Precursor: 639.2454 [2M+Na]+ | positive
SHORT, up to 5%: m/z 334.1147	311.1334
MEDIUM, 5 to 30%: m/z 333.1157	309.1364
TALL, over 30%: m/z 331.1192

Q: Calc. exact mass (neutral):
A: 308.1292
Q: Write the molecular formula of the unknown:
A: C16H21ClN2O2
Q: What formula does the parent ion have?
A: C32H42Cl2N4NaO4+
Q: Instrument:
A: Bruker timsTOF Pro 2
Q: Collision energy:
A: 20 eV
Q: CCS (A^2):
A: 239.7
